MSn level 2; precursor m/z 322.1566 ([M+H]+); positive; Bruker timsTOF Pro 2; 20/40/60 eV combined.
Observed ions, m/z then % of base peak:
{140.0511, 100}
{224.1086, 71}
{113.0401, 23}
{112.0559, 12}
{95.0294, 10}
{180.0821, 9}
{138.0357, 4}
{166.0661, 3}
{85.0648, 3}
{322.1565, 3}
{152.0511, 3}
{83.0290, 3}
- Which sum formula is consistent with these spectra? C16H20FN3O3
- What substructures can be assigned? aniline nitrogen; benzene ring; aryl fluoride
- Annotation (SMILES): CCc1noc(CNc2cc(F)ccc2OCC2CCCO2)n1
